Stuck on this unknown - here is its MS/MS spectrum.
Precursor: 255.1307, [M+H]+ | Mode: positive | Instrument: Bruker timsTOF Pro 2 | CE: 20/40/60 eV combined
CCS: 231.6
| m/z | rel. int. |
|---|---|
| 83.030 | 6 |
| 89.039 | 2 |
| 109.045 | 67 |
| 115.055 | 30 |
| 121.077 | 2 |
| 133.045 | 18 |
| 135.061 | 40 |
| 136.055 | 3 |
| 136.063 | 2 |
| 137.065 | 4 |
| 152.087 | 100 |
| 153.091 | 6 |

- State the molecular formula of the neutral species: C13H16F2N2O
- Which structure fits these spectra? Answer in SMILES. O=C(NCCCF)NC1CC1c1cccc(F)c1
